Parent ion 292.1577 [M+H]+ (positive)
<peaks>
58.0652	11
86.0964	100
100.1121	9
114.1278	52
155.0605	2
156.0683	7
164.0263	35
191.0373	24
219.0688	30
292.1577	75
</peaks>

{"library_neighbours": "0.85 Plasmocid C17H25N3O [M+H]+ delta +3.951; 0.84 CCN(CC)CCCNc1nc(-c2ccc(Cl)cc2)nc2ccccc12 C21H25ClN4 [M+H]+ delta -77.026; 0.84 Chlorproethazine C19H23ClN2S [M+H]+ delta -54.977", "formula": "C16H22ClN3", "precursor_ion": "C16H23ClN3+", "smiles": "CCN(CC)CCCNc1ccnc2cc(Cl)ccc12", "name": "AQ-13 free base", "instrument": "Orbitrap ID-X", "collision_energy": "stepped or merged NCE 20/45/60"}
